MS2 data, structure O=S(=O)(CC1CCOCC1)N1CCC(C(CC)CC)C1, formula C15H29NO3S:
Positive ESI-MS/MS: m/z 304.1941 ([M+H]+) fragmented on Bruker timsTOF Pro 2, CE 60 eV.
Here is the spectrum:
mz,intensity,formula
99.0808,35,C6H11O+
83.0720,5,
81.0703,75,C6H9+
79.0547,100,C6H7+
77.0392,34,
69.0704,32,C5H9+
66.0465,4,C5H6+
65.0386,4,C5H5+
Collision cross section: 172.2
